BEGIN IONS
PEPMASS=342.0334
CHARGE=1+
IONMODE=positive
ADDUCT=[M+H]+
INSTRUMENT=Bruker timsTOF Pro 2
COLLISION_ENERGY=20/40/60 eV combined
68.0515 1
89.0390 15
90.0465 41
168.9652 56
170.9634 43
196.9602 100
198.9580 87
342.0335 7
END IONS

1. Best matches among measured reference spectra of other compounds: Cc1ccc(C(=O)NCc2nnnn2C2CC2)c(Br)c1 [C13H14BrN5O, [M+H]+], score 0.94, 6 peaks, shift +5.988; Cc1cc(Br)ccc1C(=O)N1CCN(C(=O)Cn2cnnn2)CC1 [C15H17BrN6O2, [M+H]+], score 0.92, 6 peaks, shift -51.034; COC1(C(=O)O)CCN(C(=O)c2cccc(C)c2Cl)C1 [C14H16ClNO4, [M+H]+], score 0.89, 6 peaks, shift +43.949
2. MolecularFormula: C14H16BrNO4
3. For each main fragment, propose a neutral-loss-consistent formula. 196.9602 C8H6BrO+, 168.9652 C7H6Br+, 90.0465 C7H6+
4. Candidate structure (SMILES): COC(=O)C1CC(O)CN1C(=O)c1ccc(Br)cc1C
5. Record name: methyl (2S,4R)-1-(4-bromo-2-methylbenzoyl)-4-hydroxypyrrolidine-2-carboxylate
